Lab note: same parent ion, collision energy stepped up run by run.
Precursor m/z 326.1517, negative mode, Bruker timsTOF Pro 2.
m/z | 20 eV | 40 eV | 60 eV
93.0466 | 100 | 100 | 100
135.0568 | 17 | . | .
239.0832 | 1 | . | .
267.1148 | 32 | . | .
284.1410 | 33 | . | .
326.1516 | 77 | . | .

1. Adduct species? [M-H]-
2. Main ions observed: 284.1410 C16H18N3O2-; 267.1148 C16H15N2O2-; 135.0568 C7H7N2O-; 93.0466 C5H5N2-
3. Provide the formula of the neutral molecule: C18H21N3O3
4. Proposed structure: CCOc1ccccc1C(CC(=O)Nc1ccncc1)NC(C)=O
5. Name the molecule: 3-acetamido-3-(2-ethoxyphenyl)-N-(pyridin-4-yl)propanamide
